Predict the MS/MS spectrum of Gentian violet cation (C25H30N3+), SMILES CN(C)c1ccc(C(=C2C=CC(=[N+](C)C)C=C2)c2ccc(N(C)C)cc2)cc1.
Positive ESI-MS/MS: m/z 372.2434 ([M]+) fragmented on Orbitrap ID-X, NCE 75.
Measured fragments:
mz = [134.0962, 207.1041, 208.1119, 235.1229, 236.1308, 251.1540, 284.1434, 311.1544, 312.1624, 327.1846, 328.1929, 340.1803, 341.1881, 356.2116, 372.2426];
rel_int = [3, 2, 5, 13, 4, 8, 4, 2, 3, 3, 6, 16, 3, 100, 3];
